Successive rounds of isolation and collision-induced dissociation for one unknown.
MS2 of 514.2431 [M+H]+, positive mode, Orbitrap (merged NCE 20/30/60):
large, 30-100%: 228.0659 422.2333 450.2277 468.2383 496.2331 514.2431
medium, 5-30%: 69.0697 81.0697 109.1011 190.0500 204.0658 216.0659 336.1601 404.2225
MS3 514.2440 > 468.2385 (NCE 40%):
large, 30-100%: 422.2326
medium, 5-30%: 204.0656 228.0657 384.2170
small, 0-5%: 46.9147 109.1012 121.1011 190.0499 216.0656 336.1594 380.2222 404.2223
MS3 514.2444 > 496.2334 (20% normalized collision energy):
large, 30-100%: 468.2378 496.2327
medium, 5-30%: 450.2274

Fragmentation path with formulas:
C28H36NO8+ -(CH2O2)-> C27H34NO6+
C28H36NO8+ -(H2O)-> C28H34NO7+
- Formula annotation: C28H35NO8
- Any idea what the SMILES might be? CC(C)=CCCC1(C)Oc2cc3c(c4c2C2C(O4)C(C)(O)CCC21)CN(C(CCC(=O)O)C(=O)O)C3=O
